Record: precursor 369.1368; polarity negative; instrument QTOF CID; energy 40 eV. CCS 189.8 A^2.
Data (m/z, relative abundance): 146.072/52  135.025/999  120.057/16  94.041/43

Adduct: [M-H]-
Formula: C19H19FN4O3
Rdbe: 12
Smiles: COC1CC(CNC(=O)c2coc3cc(F)ccc23)N(c2ccncn2)C1
